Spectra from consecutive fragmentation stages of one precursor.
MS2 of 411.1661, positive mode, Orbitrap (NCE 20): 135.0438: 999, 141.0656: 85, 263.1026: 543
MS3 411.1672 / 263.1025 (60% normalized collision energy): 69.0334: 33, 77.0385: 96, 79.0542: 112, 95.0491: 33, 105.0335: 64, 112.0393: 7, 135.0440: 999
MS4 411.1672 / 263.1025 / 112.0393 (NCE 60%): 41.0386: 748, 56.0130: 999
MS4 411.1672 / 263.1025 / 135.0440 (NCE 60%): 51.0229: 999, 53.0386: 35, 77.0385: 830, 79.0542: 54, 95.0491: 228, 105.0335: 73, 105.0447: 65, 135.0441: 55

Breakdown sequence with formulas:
C21H23N4O5+, minus C8H8N2O gives C13H15N2O4+, minus C8H9NO2 gives C5H6NO2+
C21H23N4O5+, minus C8H8N2O gives C13H15N2O4+, minus C5H8N2O2 gives C8H7O2+
Adduct	[M+H]+
Formula	C21H22N4O5
Class	Organic acids and derivatives > Carboxylic acids and derivatives > Amino acids, peptides, and analogues
Smiles	O=C(CCCNC(=O)N1CC(=O)Nc2ccccc21)NCc1ccc2c(c1)OCO2
